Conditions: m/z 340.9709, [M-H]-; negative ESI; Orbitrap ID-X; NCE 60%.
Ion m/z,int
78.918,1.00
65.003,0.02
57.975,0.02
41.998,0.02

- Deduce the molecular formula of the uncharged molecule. C11H11BrN4O2S
- Assign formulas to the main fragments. 78.918 Br-
- Proposed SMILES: Cc1nnc(N2CC(NC(=O)c3ccc(Br)o3)C2)s1
